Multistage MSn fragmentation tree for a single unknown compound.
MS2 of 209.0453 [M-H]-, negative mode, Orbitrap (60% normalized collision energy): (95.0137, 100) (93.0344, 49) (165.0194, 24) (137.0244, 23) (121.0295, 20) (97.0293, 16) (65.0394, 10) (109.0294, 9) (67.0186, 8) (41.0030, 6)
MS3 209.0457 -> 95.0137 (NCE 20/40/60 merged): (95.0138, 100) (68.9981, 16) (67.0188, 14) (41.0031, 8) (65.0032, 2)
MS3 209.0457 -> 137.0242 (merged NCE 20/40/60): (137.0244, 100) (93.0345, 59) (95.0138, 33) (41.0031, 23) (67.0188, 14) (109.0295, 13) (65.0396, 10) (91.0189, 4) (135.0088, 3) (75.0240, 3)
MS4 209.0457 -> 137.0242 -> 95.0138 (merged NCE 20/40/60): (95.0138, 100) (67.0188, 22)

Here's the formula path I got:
C10H9O5- -(C3H4O2)-> C7H5O3- -(C2H2O)-> C5H3O2-
Formula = C10H10O5
Class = Benzoic acids and derivatives
Smiles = CC1OC(=O)c2c(O)cc(O)cc2C1O
